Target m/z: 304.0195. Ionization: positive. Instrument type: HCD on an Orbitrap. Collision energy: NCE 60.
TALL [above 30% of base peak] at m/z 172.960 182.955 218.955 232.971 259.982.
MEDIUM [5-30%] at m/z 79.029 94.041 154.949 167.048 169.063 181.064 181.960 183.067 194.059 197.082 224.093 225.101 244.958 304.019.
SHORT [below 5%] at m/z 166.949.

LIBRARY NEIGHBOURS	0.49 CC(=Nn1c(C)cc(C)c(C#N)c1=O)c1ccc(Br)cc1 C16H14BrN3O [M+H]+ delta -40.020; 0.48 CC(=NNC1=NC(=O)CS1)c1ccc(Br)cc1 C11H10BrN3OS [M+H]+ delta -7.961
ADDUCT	[M+H]+
NEUTRAL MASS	303.0120
FORMULA	C12H10BrN5
SMILES	CNc1ncnc2c1cnn2-c1cccc(Br)c1
